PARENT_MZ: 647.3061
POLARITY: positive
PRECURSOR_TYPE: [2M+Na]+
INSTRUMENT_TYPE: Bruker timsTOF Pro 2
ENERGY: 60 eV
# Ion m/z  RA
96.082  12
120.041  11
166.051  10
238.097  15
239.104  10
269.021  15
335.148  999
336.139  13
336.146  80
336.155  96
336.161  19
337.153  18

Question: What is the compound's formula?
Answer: C17H20N4O2
Question: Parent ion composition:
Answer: C34H40N8NaO4+
Question: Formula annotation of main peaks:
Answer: 335.148 C17H20N4NaO2+
Question: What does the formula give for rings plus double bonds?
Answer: 10
Question: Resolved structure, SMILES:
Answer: Cc1ccc(-n2ccc(NC(=O)CC3CCCC(=O)N3)n2)cc1
Question: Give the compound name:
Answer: N-[1-(4-methylphenyl)-1H-pyrazol-3-yl]-2-(6-oxopiperidin-2-yl)acetamide
